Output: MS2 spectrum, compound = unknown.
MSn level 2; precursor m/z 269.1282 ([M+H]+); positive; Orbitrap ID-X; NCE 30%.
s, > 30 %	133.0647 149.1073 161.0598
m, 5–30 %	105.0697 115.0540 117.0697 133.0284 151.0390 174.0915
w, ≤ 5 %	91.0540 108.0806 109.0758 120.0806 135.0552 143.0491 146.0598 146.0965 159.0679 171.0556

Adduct [M+H]+ -> M = 269.1282 - 1.0073 = 268.1209 Da
11 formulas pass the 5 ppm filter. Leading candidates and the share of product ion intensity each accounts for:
C16H16N2O2 -0.9 ppm, 94%
C7H18FN6O2P -1.4 ppm, 92%
C8H18ClFN6O -2.0 ppm, 86%
Assigned: C16H16N2O2; ppm error -0.9; rings + double bonds 10.
So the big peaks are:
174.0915 C11H12NO+, loss of C5H5NO
161.0598 C10H9O2+, loss of C6H8N2
133.0647 C9H9O+, loss of C7H8N2O
133.0284 C8H5O2+, loss of C8H12N2
117.0697 C9H9+, loss of C7H8N2O2
115.0540 C9H7+, loss of C7H10N2O2
105.0697 C8H9+, loss of C8H8N2O2
91.0540 C7H7+, loss of C9H10N2O2
Bond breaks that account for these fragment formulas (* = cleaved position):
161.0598 *C(=O)c1ccccc1OC1CC1
133.0647 *c1ccccc1OC1CC1
ID: CN(C(=O)c1ccccc1OC1CC1)c1ccccn1  FORMULA: C16H16N2O2
